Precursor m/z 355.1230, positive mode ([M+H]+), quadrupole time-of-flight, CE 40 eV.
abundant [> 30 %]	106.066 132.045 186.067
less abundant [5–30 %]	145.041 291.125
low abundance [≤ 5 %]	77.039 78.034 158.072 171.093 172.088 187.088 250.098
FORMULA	C18H18N4O2S
NAME	N-[2-(methanesulfinylmethyl)phenyl]-5-methyl-1-(pyridin-2-yl)-1H-pyrazole-4-carboxamide
SMILES	Cc1c(C(=O)Nc2ccccc2CS(C)=O)cnn1-c1ccccn1
